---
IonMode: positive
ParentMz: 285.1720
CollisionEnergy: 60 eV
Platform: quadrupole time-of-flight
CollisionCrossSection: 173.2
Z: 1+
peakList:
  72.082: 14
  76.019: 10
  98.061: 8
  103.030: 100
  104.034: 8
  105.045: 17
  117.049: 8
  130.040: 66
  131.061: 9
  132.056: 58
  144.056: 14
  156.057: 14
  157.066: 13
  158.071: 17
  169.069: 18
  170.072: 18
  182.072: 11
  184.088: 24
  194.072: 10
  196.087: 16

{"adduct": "[M+H]+", "formula": "C16H20N4O", "fragments": "196.087 C12H10N3+, 184.088 C11H10N3+, 170.072 C10H8N3+, 158.071 C9H8N3+, 132.056 C7H6N3+, 130.040 C7H4N3+, 105.045 C6H5N2+, 103.030 C6H3N2+", "smiles": "N#Cc1ccc(N2CCC(C(=O)N3CCCC3)CC2)cn1"}
